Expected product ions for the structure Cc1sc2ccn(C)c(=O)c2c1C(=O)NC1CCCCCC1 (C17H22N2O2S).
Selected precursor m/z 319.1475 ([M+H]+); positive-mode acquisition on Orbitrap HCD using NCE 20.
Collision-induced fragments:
mass=138.0548;height=5
mass=160.0757;height=4
mass=162.9734;height=8
mass=180.9841;height=16
mass=198.0546;height=3
mass=205.0430;height=58 C10H9N2OS+
mass=206.0271;height=24 C10H8NO2S+
mass=210.0793;height=6
mass=223.0536;height=6 C10H11N2O2S+
mass=224.0377;height=25
mass=319.1471;height=100 C17H23N2O2S+
